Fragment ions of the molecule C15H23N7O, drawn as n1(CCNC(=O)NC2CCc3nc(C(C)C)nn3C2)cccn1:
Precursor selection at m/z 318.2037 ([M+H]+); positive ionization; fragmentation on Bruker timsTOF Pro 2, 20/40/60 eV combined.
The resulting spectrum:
<peak mz="207.1251" i="100"/> "C10H15N4O+"
<peak mz="318.2042" i="43"/> "C15H24N7O+"
<peak mz="164.1190" i="16"/> "C9H14N3+"
<peak mz="138.0670" i="15"/> "C6H8N3O+"
<peak mz="181.1454" i="12"/> "C9H17N4+"
<peak mz="191.0936" i="10"/> "C9H11N4O+"
<peak mz="192.1007" i="6"/>
<peak mz="112.0876" i="6"/> "C5H10N3+"
<peak mz="125.0953" i="5"/>
<peak mz="95.0611" i="4"/> "C5H7N2+"
<peak mz="148.0874" i="3"/> "C8H10N3+"
<peak mz="250.1670" i="3"/> "C12H20N5O+"
<peak mz="138.1031" i="3"/> "C7H12N3+"
<peak mz="149.0949" i="2"/>
CCS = 176.5
